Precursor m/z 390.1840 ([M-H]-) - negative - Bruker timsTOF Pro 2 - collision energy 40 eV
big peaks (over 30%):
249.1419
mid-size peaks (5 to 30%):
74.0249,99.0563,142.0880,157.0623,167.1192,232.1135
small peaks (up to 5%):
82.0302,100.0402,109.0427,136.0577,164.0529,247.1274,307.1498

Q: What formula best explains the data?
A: C20H26FN3O4
Q: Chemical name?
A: N-[(3-fluoro-4-methylphenyl)methyl]-1-[2-(3-oxomorpholin-4-yl)acetyl]piperidine-4-carboxamide
Q: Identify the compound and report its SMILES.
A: Cc1ccc(CNC(=O)C2CCN(C(=O)CN3CCOCC3=O)CC2)cc1F
